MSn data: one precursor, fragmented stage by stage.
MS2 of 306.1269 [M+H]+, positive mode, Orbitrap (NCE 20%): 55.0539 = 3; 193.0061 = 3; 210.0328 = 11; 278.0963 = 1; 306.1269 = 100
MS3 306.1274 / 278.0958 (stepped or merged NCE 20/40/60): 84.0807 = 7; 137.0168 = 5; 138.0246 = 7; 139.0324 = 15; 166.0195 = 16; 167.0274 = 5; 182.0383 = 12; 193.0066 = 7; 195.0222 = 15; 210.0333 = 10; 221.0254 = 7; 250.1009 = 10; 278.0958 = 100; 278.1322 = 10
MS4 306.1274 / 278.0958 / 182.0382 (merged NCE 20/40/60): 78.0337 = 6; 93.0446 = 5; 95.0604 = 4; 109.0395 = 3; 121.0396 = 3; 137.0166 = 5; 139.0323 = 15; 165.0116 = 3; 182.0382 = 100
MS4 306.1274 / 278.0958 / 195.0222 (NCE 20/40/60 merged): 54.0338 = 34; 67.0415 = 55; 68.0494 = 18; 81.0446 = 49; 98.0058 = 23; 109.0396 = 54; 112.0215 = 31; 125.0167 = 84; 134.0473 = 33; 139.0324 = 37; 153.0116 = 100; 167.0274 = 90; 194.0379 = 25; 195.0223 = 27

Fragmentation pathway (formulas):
C15H20N3O2S+, minus C2H4 gives C13H16N3O2S+, minus C6H8O gives C7H8N3OS+
C15H20N3O2S+, minus C2H4 gives C13H16N3O2S+, minus C5H9N gives C8H7N2O2S+
Empirical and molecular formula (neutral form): C15H19N3O2S
Top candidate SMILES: CCC1(CNC(=O)c2cnc3c(c2)NC(=O)CS3)CCC1
